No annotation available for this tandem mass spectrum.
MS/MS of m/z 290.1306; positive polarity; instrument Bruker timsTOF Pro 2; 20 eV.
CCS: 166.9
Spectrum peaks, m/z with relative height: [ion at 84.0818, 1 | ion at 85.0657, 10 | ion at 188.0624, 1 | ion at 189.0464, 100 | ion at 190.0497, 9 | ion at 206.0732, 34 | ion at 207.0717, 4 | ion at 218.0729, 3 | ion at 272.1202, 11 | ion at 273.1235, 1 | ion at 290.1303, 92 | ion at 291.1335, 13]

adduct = [M+H]+
precursor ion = C15H17FN3O2+
fragments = 272.1202 C15H15FN3O+; 206.0732 C10H9FN3O+; 189.0464 C10H6FN2O+
neutral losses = H2O (water) to 272.1202
formula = C15H16FN3O2
rdbe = 9
groups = amide, benzene ring, pyrazole, aryl fluoride
smiles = O=C(NCC1CCCO1)c1ccn(-c2ccc(F)cc2)n1
name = 1-(4-fluorophenyl)-N-[(oxolan-2-yl)methyl]-1H-pyrazole-3-carboxamide
